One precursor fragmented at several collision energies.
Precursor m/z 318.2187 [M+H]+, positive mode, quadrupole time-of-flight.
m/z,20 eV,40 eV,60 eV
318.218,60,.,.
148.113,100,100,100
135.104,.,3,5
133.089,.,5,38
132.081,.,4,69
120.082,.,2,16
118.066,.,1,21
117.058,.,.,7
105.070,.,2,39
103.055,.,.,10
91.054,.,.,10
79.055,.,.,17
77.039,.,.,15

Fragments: 148.113 C10H14N+, 133.089 C9H11N+, 132.081 C9H10N+, 120.082 C8H10N+, 118.066 C8H8N+, 105.070 C8H9+, 103.055 C8H7+, 77.039 C6H5+
Formula: C18H27N3O2
Smiles: CC(=O)N1CCC(NC(=O)CN(C)c2cc(C)ccc2C)CC1
